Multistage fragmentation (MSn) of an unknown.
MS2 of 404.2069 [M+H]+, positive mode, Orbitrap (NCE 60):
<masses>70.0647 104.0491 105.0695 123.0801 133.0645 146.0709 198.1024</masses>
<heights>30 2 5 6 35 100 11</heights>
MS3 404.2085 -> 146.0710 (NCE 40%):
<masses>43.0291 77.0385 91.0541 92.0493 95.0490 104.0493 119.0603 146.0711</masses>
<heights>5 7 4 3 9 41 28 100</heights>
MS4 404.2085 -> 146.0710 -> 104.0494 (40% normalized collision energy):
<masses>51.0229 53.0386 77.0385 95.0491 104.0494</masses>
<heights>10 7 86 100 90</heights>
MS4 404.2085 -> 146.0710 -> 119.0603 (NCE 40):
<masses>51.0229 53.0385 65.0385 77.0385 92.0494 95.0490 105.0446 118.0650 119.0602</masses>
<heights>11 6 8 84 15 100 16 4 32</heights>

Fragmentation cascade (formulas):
C23H26N5O2+ -(C15H18N2O2)-> C8H8N3+ -(CH2N2)-> C7H6N+
C23H26N5O2+ -(C15H18N2O2)-> C8H8N3+ -(CHN)-> C7H7N2+
FORMULA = C23H25N5O2
SMILES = Cc1cc(C)cc(C(=O)NCC(=O)N2CCCC2c2nc(-c3ccccc3)n[nH]2)c1
